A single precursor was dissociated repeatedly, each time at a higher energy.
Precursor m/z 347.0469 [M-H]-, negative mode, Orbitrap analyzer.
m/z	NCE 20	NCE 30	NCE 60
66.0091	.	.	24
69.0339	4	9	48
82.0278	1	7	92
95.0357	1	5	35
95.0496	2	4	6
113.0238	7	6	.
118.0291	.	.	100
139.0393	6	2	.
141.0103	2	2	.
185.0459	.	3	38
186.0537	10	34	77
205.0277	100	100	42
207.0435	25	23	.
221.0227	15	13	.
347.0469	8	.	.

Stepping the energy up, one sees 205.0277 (C9H6ClN4-) lose its lead to 118.0291 (C7H4NO-).
fragments: 221.0227 C9H6ClN4O-, 207.0435 C9H8ClN4-, 205.0277 C9H6ClN4-, 186.0537 C9H6N4O-, 185.0459 C9H5N4O-, 118.0291 C7H4NO-, 95.0357 C3H3N4-, 82.0278 C2H2N4-
formula: C16H14Cl2N4O
smiles: Clc1ccc(OCc2ccccc2Cl)c(CNc2ncn[nH]2)c1
